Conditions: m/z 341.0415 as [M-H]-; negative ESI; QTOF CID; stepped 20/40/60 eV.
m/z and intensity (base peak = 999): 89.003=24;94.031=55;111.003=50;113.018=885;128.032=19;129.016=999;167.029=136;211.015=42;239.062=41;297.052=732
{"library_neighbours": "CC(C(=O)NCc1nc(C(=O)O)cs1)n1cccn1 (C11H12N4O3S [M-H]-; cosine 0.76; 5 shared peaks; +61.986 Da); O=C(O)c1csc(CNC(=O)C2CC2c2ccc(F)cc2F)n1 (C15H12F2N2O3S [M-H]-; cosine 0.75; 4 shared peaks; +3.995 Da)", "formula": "C14H12F2N2O4S", "name": "2-{[2-(3,4-difluorophenoxy)propanamido]methyl}-1,3-thiazole-4-carboxylic acid", "smiles": "CC(Oc1ccc(F)c(F)c1)C(=O)NCc1nc(C(=O)O)cs1"}
